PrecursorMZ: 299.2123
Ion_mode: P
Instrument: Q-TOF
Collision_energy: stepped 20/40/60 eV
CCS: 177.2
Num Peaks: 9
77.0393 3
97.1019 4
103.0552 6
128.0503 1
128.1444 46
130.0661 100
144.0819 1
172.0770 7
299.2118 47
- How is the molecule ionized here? [M+H]+
- What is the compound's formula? C19H26N2O
- Proposed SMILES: CN(CC1CCCCC1)C(=O)CCc1ccc2[nH]ccc2c1
